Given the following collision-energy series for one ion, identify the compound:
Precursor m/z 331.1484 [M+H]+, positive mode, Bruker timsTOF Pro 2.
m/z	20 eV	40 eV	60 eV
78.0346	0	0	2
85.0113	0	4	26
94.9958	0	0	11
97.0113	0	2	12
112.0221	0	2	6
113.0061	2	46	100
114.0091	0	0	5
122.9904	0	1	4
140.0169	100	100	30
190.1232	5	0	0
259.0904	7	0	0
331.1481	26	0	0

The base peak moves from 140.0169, C6H6NOS+, at the lowest energy to 113.0061, C5H5OS+, at the highest.
{"fragments": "140.0169 C6H6NOS+; 113.0061 C5H5OS+; 97.0113 C5H5S+; 94.9958 C5H3S+; 85.0113 C4H5S+", "formula": "C18H22N2O2S", "smiles": "CC1(C)COC(c2ccccc2)CN1Cc1cc(C(N)=O)cs1"}
